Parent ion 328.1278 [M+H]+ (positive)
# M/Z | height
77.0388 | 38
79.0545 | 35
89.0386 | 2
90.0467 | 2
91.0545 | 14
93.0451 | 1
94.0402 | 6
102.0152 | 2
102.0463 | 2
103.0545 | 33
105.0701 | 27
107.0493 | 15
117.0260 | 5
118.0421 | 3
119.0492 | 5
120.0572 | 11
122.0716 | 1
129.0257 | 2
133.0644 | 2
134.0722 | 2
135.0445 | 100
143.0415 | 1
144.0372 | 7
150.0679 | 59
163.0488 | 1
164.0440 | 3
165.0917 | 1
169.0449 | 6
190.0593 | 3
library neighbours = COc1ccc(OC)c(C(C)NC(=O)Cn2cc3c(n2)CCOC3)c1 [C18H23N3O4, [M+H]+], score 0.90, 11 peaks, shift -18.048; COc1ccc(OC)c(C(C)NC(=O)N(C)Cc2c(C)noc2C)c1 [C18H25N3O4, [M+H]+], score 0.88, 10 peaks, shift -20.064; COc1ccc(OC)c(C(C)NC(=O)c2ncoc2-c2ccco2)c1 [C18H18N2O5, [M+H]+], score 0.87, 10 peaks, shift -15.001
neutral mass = 327.1195
formula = C15H16F3N3O2
smiles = COc1ccc(OC)c(C(C)Nc2nccc(C(F)(F)F)n2)c1
instrument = Bruker timsTOF Pro 2
collision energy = 60 eV
ccs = 172.5
